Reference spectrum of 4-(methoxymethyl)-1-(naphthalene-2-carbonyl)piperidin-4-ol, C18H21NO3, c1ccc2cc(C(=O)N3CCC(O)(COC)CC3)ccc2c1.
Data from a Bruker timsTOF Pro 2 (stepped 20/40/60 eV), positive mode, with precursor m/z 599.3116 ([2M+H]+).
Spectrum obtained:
Intense (above 30% of base peak) at m/z 300.1598,155.0499.
Moderate (5-30%) at m/z 282.1522,128.1085.
Faint (below 5%) at m/z 250.1228.
CCS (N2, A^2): 249.5
